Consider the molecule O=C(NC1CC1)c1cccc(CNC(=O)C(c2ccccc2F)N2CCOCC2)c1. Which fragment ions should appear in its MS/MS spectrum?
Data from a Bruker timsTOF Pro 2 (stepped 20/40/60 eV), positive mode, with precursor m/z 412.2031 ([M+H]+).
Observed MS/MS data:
103.055 (5) / 109.046 (5) / 123.061 (7) / 150.072 (4) / 174.092 (2) / 194.099 (100) / 268.078 (3) / 297.141 (2) / 412.204 (73)
Collision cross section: 197.2
